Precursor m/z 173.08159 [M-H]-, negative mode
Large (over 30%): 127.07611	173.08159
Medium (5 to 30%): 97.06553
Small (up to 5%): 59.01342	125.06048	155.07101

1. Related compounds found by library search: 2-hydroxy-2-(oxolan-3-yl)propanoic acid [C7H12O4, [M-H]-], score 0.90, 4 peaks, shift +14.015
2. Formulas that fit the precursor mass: C8H14O4 (-2.0 ppm)
3. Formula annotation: C8H14O4
4. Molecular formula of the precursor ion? C8H13O4-
5. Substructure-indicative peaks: 59.01342 = acetate or sugar cross-ring ion
6. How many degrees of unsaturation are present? 2
7. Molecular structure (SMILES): O1CCC(C(C)(O)C(=O)O)CC1
8. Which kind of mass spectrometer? Orbitrap ID-X
9. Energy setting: NCE 30
